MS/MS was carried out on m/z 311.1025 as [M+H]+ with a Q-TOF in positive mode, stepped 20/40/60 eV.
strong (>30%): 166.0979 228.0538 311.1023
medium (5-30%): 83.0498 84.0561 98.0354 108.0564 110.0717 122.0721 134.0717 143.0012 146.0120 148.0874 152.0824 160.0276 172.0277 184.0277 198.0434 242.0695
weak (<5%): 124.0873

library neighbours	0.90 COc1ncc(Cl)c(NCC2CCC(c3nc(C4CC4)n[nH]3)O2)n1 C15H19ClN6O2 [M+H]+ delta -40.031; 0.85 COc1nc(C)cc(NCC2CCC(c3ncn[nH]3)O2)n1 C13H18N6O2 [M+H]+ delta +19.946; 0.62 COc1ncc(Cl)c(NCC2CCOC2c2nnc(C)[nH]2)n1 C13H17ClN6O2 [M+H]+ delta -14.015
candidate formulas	C12H15ClN6O2 (+2.3 ppm), C11H19ClN2O6 (+6.6 ppm), C17H14F4O (-9.2 ppm); 60 CHNOPSFCl formulas within 10 ppm
formula	C12H15ClN6O2
smiles	COc1ncc(Cl)c(NCC2CCC(c3ncn[nH]3)O2)n1
